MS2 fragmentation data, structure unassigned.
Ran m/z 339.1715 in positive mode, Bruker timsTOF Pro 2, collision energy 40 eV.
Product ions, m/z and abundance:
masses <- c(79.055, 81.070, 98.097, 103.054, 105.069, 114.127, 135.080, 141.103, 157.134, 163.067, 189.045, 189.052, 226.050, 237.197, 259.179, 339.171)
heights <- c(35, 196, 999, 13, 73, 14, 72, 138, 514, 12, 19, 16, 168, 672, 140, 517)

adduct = [M+Na]+
formula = C15H28N2O3S
smiles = CC1CCC(NC(=O)NC2CCCCC2S(C)(=O)=O)CC1
